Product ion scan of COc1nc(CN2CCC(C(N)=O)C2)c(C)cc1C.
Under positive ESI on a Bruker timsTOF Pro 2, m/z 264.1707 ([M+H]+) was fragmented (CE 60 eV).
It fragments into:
strong [above 30% of base peak]:
77.039	79.055	81.070	91.055 [C7H7+]	106.065 [C7H8N+]	107.073 [C7H9N+]	116.050 [C8H6N+]	122.097 [C8H12N+]
medium [5-30%]:
93.070	120.081 [C8H10N+]	121.089 [C8H11N+]
CCS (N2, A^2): 161.9
